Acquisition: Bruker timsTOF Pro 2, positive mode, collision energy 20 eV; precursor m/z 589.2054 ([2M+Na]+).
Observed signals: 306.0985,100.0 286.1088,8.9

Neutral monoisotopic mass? 283.1088. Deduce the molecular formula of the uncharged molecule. C13H18ClN3O2.
